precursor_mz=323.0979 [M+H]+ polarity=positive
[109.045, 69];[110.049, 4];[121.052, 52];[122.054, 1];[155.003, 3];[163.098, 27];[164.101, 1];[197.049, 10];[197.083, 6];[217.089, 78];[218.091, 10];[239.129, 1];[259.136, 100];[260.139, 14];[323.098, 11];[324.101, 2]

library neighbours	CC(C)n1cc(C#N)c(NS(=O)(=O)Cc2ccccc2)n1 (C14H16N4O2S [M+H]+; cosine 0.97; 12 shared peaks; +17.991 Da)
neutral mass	322.0900
candidate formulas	C15H19N2O2PS (+0.4 ppm), C14H15FN4O2S (+2.0 ppm), C15H16FN2O3P (+7.3 ppm); 72 CHNOPSFCl formulas within 10 ppm
formula	C14H15FN4O2S
fragments	197.049 C7H9N4OS+; 109.045 C7H6F+
smiles	CC(C)n1cc(C#N)c(NS(=O)(=O)Cc2ccccc2F)n1
name	N-[4-cyano-1-(propan-2-yl)-1H-pyrazol-3-yl]-1-(2-fluorophenyl)methanesulfonamide
instrument	Bruker timsTOF Pro 2
collision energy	20 eV
ccs	166.9
